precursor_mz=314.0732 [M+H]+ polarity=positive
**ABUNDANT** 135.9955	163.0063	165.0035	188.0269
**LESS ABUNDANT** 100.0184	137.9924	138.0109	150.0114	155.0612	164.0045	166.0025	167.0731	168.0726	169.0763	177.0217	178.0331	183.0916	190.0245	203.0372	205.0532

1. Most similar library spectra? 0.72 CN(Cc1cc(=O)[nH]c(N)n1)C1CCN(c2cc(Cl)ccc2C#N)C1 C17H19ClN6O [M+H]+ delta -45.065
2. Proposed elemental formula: C13H16ClN3O2S
3. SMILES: CNS(=O)(=O)CC1CCCN1c1ccc(Cl)cc1C#N
4. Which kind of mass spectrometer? Bruker timsTOF Pro 2
5. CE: 60 eV
6. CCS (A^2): 165.3
